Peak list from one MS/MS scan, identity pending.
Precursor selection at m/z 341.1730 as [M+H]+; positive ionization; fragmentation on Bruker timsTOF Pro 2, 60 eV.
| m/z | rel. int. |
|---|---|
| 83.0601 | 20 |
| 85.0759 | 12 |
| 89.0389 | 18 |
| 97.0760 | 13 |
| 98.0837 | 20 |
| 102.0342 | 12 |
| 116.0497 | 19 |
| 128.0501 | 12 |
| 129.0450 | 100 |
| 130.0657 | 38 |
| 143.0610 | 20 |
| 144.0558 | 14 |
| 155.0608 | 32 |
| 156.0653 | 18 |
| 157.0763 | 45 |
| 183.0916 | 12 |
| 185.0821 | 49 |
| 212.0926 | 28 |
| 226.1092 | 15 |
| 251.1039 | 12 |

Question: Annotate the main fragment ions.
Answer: 226.1092 C12H12N5+; 212.0926 C11H10N5+; 185.0821 C10H9N4+; 98.0837 C5H10N2+; 83.0601 C4H7N2+
Question: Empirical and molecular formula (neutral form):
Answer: C17H20N6O2
Question: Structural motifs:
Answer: amide, methoxy, aniline nitrogen, benzene ring, piperazine
Question: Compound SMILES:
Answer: COCC(=O)N1CCN(c2nn3c(C)nnc3c3ccccc23)CC1
